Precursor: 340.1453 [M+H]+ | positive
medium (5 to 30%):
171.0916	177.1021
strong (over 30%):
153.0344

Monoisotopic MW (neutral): 339.1383. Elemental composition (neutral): C19H18FN3O2. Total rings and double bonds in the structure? 12. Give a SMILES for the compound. COc1ccc(C(=O)NCCc2ccn(-c3ccccc3)n2)c(F)c1. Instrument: Orbitrap ID-X. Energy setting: 30% (normalized).
